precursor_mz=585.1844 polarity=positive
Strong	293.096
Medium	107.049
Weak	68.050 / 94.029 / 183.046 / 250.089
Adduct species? [2M+H]+. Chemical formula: C14H16N2O3S. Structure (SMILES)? CCS(=O)(=O)c1ccc(CNC(=O)c2ccc[nH]2)cc1. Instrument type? Bruker timsTOF Pro 2. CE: stepped 20/40/60 eV. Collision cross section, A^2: 216.4.
